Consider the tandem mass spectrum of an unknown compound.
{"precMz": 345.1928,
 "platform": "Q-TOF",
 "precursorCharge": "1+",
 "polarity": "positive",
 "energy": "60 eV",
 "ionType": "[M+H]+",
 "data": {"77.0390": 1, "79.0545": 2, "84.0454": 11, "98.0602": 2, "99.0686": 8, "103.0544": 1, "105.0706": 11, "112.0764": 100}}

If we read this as [M+H]+, the neutral should be 345.1928 - 1.0073 = 344.1855 Da.
Entry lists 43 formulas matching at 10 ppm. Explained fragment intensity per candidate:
C11H24N10OS 0.0 ppm, 100%
C15H25FN4O4 -1.3 ppm, 100%
C18H24N4O3 +2.0 ppm, 100%
Parsimony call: C18H24N4O3 (+2.0 ppm, RDBE 9) beats C11H24N10OS, which covers the fragments equally but needs more heteroatom kinds.
Fragment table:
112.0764 C6H10NO+, loss of C12H15N3O2
105.0706 C8H9+, loss of C10H16N4O3
84.0454 C4H6NO+, loss of C14H19N3O2
What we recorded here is 2-[(2R,3S)-2-methyl-3-(3-methyl-1,2,4-oxadiazol-5-yl)morpholin-4-yl]-N-[(3-methylphenyl)methyl]acetamide, with formula C18H24N4O3 and SMILES Cc1cccc(CNC(=O)CN2CCOC(C)C2c2nc(C)no2)c1.
